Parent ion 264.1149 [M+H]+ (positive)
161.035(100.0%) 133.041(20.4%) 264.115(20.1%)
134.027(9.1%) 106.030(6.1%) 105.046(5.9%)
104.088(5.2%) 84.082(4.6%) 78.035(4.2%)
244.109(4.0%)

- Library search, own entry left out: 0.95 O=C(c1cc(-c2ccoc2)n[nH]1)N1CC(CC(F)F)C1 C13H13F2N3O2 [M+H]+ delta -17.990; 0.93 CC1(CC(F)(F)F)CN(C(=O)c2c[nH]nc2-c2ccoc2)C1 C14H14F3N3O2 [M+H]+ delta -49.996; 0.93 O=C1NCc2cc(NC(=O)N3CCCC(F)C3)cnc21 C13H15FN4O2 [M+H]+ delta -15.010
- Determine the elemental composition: C13H14FN3O2
- Annotated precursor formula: C13H15FN3O2+
- Major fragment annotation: 244.109 C13H14N3O2+; 161.035 C8H5N2O2+; 104.088 C5H11FN+; 84.082 C5H10N+
- Which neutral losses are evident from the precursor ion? FH (hydrogen fluoride) to 244.109
- Which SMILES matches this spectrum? CC1(F)CCN(C(=O)c2cc(-c3ccoc3)n[nH]2)C1
- MS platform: Bruker timsTOF Pro 2
- Collision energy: 20/40/60 eV combined
- CCS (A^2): 156.9
